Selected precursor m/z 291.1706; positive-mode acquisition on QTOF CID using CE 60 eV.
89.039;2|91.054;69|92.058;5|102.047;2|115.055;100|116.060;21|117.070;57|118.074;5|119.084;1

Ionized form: [M+H]+
Neutral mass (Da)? 290.1630
Formula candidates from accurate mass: C16H22N2O3 (+1.0 ppm), C9H22N8OS (-1.4 ppm), C14H27O4P (-4.7 ppm), C11H22F4N2O2 (+5.5 ppm), C16H22F4 (-8.4 ppm); 14 CHNOPSFCl formulas within 10 ppm
Formula: C16H22N2O3
2D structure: N1(Cc2cccc3c2CCOC3)CCOC(C(=O)NC)C1
